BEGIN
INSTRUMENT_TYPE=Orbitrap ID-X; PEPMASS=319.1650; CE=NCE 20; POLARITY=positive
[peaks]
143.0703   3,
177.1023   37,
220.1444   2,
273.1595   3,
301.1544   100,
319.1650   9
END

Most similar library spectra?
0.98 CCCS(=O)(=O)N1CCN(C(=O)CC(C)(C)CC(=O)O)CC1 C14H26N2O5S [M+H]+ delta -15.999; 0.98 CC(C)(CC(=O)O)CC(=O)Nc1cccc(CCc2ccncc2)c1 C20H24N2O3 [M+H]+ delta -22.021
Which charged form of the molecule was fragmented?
[M+H]+
What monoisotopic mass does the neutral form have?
318.1580
Formula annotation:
C17H22N2O4
Chemical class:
Indoles and derivatives
Top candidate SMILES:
CC(=O)N1CCc2cc(NC(=O)CC(C)(C)CC(=O)O)ccc21
